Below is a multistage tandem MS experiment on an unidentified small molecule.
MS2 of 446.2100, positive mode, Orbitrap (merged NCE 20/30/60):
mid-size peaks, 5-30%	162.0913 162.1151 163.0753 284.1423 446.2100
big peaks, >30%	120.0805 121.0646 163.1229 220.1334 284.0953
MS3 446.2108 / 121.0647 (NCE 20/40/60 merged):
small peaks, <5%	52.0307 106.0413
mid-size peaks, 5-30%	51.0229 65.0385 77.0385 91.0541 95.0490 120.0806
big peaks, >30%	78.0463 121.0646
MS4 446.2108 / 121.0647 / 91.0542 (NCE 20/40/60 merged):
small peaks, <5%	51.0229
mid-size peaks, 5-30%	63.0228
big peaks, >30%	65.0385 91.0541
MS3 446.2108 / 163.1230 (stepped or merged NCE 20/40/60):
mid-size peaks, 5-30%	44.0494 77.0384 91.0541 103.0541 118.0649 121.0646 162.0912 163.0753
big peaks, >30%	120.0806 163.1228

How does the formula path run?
C23H32N3O4S+, minus C15H23N3O3S gives C8H9O+, minus CH2O gives C7H7+
C23H32N3O4S+, minus C13H17NO4S gives C10H15N2+
- Adduct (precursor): [M+H]+
- Formula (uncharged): C23H31N3O4S
- Candidate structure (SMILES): COc1ccc(CCC(=O)NCCCS(=O)(=O)N2CCN(c3ccccc3)CC2)cc1
